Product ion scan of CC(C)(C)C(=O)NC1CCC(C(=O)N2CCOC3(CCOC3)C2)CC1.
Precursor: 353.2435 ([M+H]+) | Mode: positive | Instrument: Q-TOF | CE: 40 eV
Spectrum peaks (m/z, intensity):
strong (>30%): 81.070 83.050 126.092 144.102 182.154 252.160
medium (5-30%): 74.061 79.055 82.065 102.092 153.091
